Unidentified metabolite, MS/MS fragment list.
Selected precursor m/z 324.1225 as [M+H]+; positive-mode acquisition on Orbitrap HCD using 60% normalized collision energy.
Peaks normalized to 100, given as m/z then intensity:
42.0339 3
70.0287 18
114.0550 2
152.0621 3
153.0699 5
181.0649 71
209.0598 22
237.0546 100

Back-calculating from [M+H]+, 324.1225 - 1.0073 yields a neutral mass of 323.1152 Da.
Exam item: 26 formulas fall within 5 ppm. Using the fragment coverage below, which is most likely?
C9H15F2N7O4 -0.4 ppm, 100%
C13H18N5O3P +1.5 ppm, 100%
C19H17NO4 -1.7 ppm, 100%
Parsimony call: C19H17NO4 (-1.7 ppm, RDBE 12) beats C9H15F2N7O4, which covers the fragments equally but needs more heteroatom kinds.
Proposed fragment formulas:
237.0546 C15H9O3+, loss of morpholine (C4H9NO)
209.0598 C14H9O2+, loss of C5H9NO2
181.0649 C13H9O+, loss of C6H9NO3
70.0287 C3H4NO+, loss of C16H14O3
Fragment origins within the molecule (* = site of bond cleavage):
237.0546 *C(=O)c1c(-c2ccccc2)oc2ccc(O)cc12
209.0598 *c1c(-c2ccccc2)oc2ccc(O)cc12
So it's O=C(c1c(-c2ccccc2)oc2ccc(O)cc12)N1CCOCC1, which fits C19H17NO4.
What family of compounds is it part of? 2-arylbenzofuran flavonoids
